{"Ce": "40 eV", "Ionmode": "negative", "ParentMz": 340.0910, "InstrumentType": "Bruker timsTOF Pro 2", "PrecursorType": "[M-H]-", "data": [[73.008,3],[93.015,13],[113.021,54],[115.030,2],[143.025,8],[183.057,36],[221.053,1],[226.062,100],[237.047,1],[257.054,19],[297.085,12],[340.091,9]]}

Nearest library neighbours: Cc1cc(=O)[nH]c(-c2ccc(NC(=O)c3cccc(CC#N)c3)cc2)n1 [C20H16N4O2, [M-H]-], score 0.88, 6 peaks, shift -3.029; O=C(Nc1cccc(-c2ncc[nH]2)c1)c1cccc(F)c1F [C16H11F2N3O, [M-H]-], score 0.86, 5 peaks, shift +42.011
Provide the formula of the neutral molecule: C18H13F2N3O2
Can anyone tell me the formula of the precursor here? C18H12F2N3O2-
Peak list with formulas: 226.062 C12H8N3O2-, 183.057 C11H7N2O-, 113.021 C6H3F2-, 93.015 C6H2F-, 73.008 C6H-
Canonical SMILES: Cc1cc(=O)[nH]c(-c2cccc(NC(=O)c3ccc(F)c(F)c3)c2)n1
